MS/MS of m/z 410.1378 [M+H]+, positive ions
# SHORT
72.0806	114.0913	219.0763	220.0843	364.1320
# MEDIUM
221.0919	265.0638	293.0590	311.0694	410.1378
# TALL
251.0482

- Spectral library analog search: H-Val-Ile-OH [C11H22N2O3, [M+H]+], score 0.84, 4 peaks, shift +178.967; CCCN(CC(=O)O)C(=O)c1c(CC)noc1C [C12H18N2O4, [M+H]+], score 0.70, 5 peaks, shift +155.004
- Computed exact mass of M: 409.1308
- Deduce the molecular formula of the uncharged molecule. C18H23N3O6S
- What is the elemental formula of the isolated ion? C18H24N3O6S+
- How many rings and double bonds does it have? 9
- Write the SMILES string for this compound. COc1cc2[nH]c(CSCC(=O)NC(C(=O)O)C(C)C)nc(=O)c2cc1OC
- Instrument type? Orbitrap ID-X
- Collision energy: NCE 30%
